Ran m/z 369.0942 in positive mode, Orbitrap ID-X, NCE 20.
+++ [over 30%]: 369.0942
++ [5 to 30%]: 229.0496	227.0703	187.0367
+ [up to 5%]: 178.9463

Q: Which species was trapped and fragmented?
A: [M+Na]+
Q: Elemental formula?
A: C18H18O7
Q: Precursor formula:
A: C18H18NaO7+
Q: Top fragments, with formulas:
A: 227.0703 C14H11O3+, 187.0367 C9H8NaO3+
Q: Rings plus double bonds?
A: 10
Q: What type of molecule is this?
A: Benzophenones
Q: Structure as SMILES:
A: c1c(C)cc(O)c(C(=O)c2c(OC)cc(O)cc2C(=O)OC)c1OC
Q: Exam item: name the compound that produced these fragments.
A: Monomethylsulochrin
